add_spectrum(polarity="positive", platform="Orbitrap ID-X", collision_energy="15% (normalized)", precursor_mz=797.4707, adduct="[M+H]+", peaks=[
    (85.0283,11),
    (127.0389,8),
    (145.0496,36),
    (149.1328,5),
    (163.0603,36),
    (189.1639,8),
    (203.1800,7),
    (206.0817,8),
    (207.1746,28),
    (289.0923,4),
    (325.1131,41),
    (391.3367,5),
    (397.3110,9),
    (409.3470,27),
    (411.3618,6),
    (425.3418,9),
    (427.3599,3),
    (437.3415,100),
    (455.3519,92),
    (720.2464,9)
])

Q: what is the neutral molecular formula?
C42H68O14
What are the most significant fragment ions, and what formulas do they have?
455.3519 C30H47O3+, 437.3415 C30H45O2+, 325.1131 C12H21O10+, 163.0603 C6H11O5+, 145.0496 C6H9O4+
Into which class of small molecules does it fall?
Terpene glycosides
Structural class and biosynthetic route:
Terpenoids / Triterpenoids / Oleanane triterpenoids
Which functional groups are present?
carboxylic acid, alcohol, glycoside
Name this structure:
(3beta,5xi,9xi)-3-{[2-O-(beta-D-Glucopyranosyl)-beta-D-glucopyranosyl]oxy}-23-hydroxyolean-12-en-28-oic acid
SMILES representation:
CC1(C)CCC2(C(=O)O)CCC3(C)C(=CCC4C5(C)CCC(OC6OC(CO)C(O)C(O)C6OC6OC(CO)C(O)C(O)C6O)C(C)(CO)C5CCC43C)C2C1
Known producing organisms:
Hedera taurica, Hedera helix, Hedera colchica
